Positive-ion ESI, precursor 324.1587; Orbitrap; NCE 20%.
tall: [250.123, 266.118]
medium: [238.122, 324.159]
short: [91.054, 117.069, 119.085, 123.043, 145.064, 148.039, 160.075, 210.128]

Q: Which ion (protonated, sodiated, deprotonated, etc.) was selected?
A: [M+H]+
Q: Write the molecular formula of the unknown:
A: C20H21NO3
Q: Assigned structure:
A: C1(C(=O)Nc2cccc(C3OCCCO3)c2)(c2ccccc2)CC1
